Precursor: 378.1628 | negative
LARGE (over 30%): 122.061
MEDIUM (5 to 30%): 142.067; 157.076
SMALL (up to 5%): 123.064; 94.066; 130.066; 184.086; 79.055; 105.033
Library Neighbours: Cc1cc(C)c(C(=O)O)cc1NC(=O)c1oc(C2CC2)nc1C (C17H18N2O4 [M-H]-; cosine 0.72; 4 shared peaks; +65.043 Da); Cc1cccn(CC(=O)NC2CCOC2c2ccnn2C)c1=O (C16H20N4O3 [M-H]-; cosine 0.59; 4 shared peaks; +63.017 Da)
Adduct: [M+HCOO]-
Formula: C18H21F2N3O
Smiles: Cc1cc(-n2cccn2)ccc1CNC(=O)CC1CCC(F)(F)C1
Instrument: Bruker timsTOF Pro 2
Collision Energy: 60 eV
Ccs: 193.1
